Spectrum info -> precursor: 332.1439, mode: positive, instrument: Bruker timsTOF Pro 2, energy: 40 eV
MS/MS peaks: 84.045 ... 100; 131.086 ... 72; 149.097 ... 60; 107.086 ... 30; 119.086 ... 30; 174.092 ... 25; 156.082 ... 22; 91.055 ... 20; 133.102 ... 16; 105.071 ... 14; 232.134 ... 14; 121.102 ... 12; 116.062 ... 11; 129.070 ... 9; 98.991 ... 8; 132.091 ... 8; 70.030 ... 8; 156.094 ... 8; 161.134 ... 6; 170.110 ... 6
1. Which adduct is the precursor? [M+H]+
2. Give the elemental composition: C17H21N3O2S
3. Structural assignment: Cc1ccc(C)c(C2CN(C(=O)c3snnc3C)C(C)CO2)c1
